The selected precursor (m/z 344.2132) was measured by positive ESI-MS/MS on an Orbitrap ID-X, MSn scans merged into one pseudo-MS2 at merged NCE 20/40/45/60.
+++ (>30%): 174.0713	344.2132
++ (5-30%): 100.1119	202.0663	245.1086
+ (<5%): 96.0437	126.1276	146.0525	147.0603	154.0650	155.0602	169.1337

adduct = [M+H]+
formula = C20H26FN3O
precursor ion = C20H27FN3O+
fragments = 245.1086 C14H14FN2O+; 174.0713 C11H9FN+; 100.1119 C6H14N+
smiles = CC1CCCCN1CCNC(=O)Cc1cccn1-c1ccc(F)cc1
name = 2-[1-(4-FLUOROPHENYL)-1H-PYRROL-2-YL]-N-[2-(2-METHYLPIPERIDIN-1-YL)ETHYL]ACETAMIDE
